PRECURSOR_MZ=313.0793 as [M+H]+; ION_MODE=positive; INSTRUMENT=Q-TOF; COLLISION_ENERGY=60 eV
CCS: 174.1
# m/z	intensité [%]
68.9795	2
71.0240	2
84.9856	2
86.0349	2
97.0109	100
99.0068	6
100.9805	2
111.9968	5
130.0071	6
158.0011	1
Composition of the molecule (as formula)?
C12H16N4O2S2
Proposed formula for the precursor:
C12H17N4O2S2+
Annotate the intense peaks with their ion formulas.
130.0071 C3H4N3OS+, 111.9968 C3H2N3S+, 97.0109 C5H5S+
What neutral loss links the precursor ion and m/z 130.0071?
C9H13NOS
Tentative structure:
C(Sc1nnc(O)n1CCC)C(=O)NCc1cccs1
